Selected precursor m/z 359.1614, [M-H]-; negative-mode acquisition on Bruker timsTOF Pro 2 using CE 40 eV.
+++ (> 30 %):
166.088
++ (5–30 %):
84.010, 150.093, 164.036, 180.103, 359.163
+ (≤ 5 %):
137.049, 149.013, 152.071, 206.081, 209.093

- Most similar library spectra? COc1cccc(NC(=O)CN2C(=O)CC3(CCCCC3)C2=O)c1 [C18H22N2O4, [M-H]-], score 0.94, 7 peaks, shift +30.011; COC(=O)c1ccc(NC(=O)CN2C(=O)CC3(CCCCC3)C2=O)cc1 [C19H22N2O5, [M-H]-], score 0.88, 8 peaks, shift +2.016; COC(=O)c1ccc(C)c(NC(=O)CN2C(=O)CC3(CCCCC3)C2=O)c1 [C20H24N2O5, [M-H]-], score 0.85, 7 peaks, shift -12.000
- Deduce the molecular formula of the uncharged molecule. C19H24N2O5
- Major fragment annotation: 166.088 C9H12NO2-; 164.036 C8H6NO3-; 84.010 C3H2NO2-
- List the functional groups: amide; imide; methoxy; benzene ring
- Connectivity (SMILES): COc1cc(NC(=O)CN2C(=O)CC3(CCCCC3)C2=O)cc(OC)c1
